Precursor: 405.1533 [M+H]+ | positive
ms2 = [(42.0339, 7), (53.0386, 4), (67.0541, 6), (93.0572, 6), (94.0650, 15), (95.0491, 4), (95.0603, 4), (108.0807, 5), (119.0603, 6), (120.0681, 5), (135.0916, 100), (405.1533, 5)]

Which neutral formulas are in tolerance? C20H19F3N4O2 (0.0 ppm), C10H17F5N10O2 (+1.0 ppm), C14H30ClN2O7P (-4.7 ppm); 77 CHNOPSFCl formulas within 5 ppm
Give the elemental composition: C20H19F3N4O2
Propose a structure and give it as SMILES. Cc1oc(-c2cccc(C(F)(F)F)c2)nc1C(=O)NC1CCCc2nn(C)cc21
Instrument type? Orbitrap ID-X, MSn scans merged into one pseudo-MS2
Energy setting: NCE 20/30/40/60 merged
